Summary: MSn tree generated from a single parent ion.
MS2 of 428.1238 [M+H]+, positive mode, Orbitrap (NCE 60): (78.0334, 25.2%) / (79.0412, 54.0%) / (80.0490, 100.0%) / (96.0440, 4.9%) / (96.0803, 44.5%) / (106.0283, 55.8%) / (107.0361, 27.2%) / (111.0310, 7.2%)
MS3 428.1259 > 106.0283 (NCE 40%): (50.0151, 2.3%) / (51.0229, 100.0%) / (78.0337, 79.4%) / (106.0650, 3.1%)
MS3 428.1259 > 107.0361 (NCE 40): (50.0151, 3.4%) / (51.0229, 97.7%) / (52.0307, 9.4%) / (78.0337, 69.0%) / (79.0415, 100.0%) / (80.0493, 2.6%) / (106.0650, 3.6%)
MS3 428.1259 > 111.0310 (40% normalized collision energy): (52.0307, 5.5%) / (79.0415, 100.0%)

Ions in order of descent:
C19H21F3N3O3S+ -(C13H17F3N2O2S)-> C6H4NO+
C19H21F3N3O3S+ -(C13H16F3N2O2S)-> C6H5NO+
{"formula": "C19H20F3N3O3S", "smiles": "O=C(c1ccncc1)N1CCC(CNS(=O)(=O)c2ccc(C(F)(F)F)cc2)CC1"}
